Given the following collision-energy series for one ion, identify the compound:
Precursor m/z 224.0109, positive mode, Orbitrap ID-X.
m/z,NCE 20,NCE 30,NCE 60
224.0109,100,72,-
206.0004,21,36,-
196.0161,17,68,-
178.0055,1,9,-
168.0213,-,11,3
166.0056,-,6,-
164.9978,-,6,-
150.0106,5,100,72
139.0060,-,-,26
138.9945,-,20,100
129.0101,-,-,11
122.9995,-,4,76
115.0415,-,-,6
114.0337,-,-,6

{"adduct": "[M+H]+", "fragments": "206.0004 C10H5ClNO2+; 196.0161 C9H7ClNO2+; 150.0106 C8H5ClN+", "formula": "C10H6ClNO3", "smiles": "O=C(O)c1ncoc1-c1ccccc1Cl"}
